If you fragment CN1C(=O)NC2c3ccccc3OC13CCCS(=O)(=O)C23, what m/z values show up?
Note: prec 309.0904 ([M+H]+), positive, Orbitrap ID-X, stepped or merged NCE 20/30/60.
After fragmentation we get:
(75.0550 0.09)
(79.0209 0.05)
(128.0619 0.20)
(135.0803 0.04)
(148.0390 0.03)
(152.0621 0.06)
(153.0699 0.03)
(169.0651 0.05)
(171.0805 0.82)
(235.0425 1.00)
(309.0906 0.31)
